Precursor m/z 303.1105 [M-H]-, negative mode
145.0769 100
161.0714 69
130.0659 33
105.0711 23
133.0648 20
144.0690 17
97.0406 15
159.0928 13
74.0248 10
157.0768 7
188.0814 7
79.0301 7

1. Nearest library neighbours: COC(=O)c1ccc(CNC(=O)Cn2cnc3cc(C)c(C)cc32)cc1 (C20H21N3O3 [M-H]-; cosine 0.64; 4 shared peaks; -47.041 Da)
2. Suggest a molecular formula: C14H16N4O4
3. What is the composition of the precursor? C14H15N4O4-
4. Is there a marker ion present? 74.0248 = glycinate
5. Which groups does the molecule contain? carboxylic acid, amide, benzene ring
6. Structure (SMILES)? Cc1ccc(C)c(-n2cnc(=O)n2CC(=O)NCC(=O)O)c1
7. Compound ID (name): 2-{2-[2-(2,5-dimethylphenyl)-5-oxo-2,5-dihydro-1H-1,2,4-triazol-1-yl]acetamido}acetic acid
8. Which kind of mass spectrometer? Bruker timsTOF Pro 2
9. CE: 40 eV
10. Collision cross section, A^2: 173.2
